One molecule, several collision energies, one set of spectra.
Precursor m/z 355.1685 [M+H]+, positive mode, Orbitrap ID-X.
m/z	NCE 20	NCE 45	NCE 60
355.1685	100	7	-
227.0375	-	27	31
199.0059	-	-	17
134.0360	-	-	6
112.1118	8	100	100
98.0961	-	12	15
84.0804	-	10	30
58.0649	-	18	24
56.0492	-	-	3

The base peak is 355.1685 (C17H27N2O4S+) when the collision energy is low and 112.1118 (C7H14N+) when it is high.
Fragments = 227.0375 C10H11O4S+; 199.0059 C8H7O4S+; 112.1118 C7H14N+; 98.0961 C6H12N+; 84.0804 C5H10N+; 58.0649 C3H8N+
Formula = C17H26N2O4S
Smiles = CCN1CCCC1CNC(=O)c1cc(S(=O)(=O)CC)ccc1OC
Name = Sultopride
